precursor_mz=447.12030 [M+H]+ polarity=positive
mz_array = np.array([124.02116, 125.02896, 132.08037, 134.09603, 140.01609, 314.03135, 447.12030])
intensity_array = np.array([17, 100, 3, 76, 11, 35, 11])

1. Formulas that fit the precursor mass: C22H23FN2O3S2 (-0.9 ppm), C18H20F2N2O9 (-1.5 ppm), C13H24ClFN6O6S (-4.6 ppm); 159 CHNOPSFCl formulas within 5 ppm
2. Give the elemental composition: C22H23FN2O3S2
3. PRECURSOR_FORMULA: C22H24FN2O3S2+
4. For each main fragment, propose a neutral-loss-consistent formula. 314.03135 C13H13FNO3S2+; 134.09603 C9H12N+; 125.02896 C6H7NS+
5. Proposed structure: COc1ccc(F)cc1S(=O)(=O)NCC(c1cccs1)N1CCc2ccccc2C1
6. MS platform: Orbitrap ID-X
7. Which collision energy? NCE 20%
